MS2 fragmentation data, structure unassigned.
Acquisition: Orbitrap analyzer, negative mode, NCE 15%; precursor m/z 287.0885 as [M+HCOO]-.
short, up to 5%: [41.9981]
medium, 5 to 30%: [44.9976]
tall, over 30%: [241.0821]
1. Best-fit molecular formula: C10H14N2O5
2. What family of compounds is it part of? Pyrimidine nucleosides / Pyrimidine 2-deoxyribonucleosides
3. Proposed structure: n1(C2CC(O)C(CO)O2)cc(C)c(=O)[nH]c1=O
4. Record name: Telbivudine
5. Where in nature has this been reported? Streptomyces piomogenus, Homo sapiens and others
